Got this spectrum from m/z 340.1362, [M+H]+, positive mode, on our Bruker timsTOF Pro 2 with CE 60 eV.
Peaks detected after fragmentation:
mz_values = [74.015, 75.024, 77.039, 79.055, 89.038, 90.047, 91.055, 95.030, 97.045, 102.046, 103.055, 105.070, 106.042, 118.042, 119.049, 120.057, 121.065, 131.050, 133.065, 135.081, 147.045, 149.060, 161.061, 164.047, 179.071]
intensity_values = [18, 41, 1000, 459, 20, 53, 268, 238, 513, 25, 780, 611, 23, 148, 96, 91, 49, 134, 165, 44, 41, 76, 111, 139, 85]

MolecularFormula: C17H19F2NO4
Compound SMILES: COc1cc(C(=O)O)ccc1CCNC(=O)C1CC2(C1)CC2(F)F
